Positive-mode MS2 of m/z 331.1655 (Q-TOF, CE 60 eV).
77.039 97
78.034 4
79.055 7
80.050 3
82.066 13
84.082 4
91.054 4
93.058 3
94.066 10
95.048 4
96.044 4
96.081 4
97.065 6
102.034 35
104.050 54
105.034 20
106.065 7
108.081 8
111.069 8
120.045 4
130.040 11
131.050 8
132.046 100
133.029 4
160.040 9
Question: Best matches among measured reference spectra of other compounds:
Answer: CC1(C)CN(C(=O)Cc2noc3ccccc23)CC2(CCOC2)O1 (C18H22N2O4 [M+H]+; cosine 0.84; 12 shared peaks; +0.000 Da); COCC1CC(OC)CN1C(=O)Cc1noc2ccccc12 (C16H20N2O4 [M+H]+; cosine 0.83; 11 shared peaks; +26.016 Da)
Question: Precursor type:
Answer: [M+H]+
Question: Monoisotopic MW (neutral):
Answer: 330.1580
Question: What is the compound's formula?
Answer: C18H22N2O4
Question: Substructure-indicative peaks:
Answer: 77.039 = phenyl
Question: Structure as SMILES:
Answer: CC1CN(C(=O)Cc2noc3ccccc23)CC2(CCOCC2)O1
